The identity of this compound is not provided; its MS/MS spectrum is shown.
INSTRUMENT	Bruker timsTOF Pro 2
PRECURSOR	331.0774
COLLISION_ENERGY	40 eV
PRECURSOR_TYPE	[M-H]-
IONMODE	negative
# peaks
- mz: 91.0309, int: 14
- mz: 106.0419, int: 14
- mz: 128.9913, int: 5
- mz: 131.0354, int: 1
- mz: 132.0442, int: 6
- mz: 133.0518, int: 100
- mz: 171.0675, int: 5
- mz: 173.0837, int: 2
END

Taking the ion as [M-H]-, the neutral mass is 331.0774 + 1.0073 = 332.0847 Da.
Of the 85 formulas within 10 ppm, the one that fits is C16H14ClFN4O (+2.0 ppm, RDBE 11).
Consistent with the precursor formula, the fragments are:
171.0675 C9H7N4-, loss of C7H6ClFO
133.0518 C6H5N4-, loss of C10H8ClFO
128.9913 C6H3ClF-, loss of C10H10N4O
Substructure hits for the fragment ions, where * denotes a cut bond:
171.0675 *CCC(*)Nc1ncnc2[nH]ccc12
133.0518 *Nc1ncnc2[nH]ccc12
128.9913 *c1ccc(Cl)c(F)c1
What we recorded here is N-[2-(4-chloro-3-fluorophenyl)oxolan-3-yl]-7H-pyrrolo[2,3-d]pyrimidin-4-amine, with formula C16H14ClFN4O and SMILES Fc1cc(C2OCCC2Nc2ncnc3[nH]ccc23)ccc1Cl.
